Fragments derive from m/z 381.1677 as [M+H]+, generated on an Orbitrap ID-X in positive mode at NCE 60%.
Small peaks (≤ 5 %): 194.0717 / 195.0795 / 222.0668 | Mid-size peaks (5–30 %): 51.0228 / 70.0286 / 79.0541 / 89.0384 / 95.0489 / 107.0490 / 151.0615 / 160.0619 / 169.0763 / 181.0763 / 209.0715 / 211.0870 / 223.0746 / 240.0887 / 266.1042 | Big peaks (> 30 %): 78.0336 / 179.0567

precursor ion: C19H21N6O3+
formula: C19H20N6O3
groups: amide; benzene ring; pyridine; morpholine
smiles: Cc1ccc(NC(=O)c2ccnc3c2nnn3C)cc1C(=O)N1CCOCC1
